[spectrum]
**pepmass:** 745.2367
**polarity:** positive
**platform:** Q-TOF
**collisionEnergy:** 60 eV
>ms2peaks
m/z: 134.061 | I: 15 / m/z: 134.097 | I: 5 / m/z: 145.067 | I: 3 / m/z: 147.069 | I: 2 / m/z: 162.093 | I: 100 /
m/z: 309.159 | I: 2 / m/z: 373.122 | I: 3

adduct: [2M+H]+
formula: C19H20N2O4S
smiles: Cc1ccc2c(c1)OC(C)CN2S(=O)(=O)c1ccc2c(c1)C(=O)NCC2
